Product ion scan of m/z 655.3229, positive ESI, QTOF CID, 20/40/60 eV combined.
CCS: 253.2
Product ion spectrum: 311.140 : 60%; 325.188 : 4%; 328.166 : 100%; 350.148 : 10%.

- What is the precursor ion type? [2M+H]+
- Exact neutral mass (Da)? 327.1583
- Provide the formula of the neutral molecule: C18H21N3O3
- SMILES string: c1(Oc2ccc(NC(=O)CC(C)(C)C)cn2)cccc(C(N)=O)c1
